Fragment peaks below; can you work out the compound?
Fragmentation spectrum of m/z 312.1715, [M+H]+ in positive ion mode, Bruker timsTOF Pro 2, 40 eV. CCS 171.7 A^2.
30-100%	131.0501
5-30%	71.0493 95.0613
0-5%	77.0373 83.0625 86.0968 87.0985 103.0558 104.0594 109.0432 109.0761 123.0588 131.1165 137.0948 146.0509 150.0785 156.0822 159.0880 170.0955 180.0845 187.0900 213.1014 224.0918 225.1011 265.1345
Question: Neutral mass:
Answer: 311.1634
Question: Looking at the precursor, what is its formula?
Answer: C18H22N3O2+
Question: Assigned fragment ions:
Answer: 131.0501 C9H7O+; 103.0558 C8H7+; 95.0613 C5H7N2+; 86.0968 C5H12N+; 71.0493 C4H7O+
Question: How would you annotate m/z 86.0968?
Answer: C5H12N+
Question: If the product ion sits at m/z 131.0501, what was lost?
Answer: C9H15N3O
Question: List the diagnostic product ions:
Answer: 77.0373 = phenyl
Question: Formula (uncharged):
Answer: C18H21N3O2
Question: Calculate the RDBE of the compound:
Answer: 10
Question: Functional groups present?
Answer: secondary amine; benzene ring; furan; pyrazole
Question: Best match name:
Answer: (2R,3S)-N-[(1-benzofuran-3-yl)methyl]-2-(1-methyl-1H-pyrazol-4-yl)oxan-3-amine
Question: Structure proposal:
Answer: Cn1cc(C2OCCCC2NCc2coc3ccccc23)cn1
